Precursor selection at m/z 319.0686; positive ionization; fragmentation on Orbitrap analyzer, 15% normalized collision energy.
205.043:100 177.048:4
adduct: [M+H]+
formula: C14H14N4OS2
rdbe: 10
smiles: n1c(C)csc1NC(=O)CN(C)c1nc2ccccc2s1
